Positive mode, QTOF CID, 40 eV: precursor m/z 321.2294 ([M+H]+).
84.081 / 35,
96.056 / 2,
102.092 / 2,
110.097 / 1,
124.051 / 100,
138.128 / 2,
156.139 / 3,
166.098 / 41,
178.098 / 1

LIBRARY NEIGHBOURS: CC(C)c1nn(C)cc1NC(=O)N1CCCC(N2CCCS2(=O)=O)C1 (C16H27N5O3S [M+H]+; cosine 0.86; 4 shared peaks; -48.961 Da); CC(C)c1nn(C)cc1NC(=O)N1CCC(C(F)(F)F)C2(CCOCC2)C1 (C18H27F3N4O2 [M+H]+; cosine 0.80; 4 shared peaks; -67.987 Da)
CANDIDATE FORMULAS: C15H33N2O3P (-2.4 ppm), C17H28N4O2 (+2.8 ppm), C16H33ClN2O2 (-2.9 ppm), C10H25FN10O (+7.6 ppm), C14H32N4O2S (-7.7 ppm); 12 CHNOPSFCl formulas within 10 ppm
FORMULA: C17H28N4O2
DIAGNOSTIC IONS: 84.081 = tetrahydropyridinium (piperidine type)
SMILES: Cc1cc(NC(=O)N2CCC(OC3CCC3)CC2)nn1C(C)C
NAME: 4-cyclobutoxy-N-[5-methyl-1-(propan-2-yl)-1H-pyrazol-3-yl]piperidine-1-carboxamide
